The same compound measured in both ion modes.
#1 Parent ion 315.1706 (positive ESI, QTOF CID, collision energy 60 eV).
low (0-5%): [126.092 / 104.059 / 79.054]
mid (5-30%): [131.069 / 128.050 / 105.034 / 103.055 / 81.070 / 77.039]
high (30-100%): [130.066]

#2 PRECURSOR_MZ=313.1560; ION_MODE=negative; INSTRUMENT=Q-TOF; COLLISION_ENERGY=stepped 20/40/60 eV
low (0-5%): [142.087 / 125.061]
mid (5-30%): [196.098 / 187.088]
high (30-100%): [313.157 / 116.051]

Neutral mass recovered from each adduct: 314.1633 from 315.1706 as [M+H]+; 314.1633 from 313.1560 as [M-H]-.
1. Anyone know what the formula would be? C18H22N2O3
2. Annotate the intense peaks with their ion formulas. from the [M+H]+ precursor, 130.066 C9H8N+, 128.050 C9H6N+, 105.034 C7H5O+, 81.070 C6H9+, 77.039 C6H5+
3. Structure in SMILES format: O=C(CCn1ccc2ccccc21)NC1CCC(C(=O)O)CC1
